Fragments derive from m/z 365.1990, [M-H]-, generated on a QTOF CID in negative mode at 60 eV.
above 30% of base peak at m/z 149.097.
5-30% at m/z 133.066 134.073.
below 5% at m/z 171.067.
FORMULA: C21H26N4O2
SMILES: Cc1cc2ncc(C(=O)NCCOc3ccc(C(C)(C)C)cc3)c(C)n2n1
NAME: N-[2-(4-tert-butylphenoxy)ethyl]-2,7-dimethylpyrazolo[1,5-a]pyrimidine-6-carboxamide
